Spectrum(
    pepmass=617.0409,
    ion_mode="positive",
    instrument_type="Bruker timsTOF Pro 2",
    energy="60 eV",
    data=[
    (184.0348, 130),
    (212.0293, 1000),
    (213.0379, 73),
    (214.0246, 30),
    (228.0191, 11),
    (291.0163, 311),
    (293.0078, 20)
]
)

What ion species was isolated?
[2M+H]+
Molecular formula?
C14H12O4S2
Which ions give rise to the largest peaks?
213.0379 C13H9OS+; 212.0293 C13H8OS+; 184.0348 C12H8S+
Assigned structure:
CS(=O)(=O)c1ccc(Sc2ccccc2C(=O)O)cc1
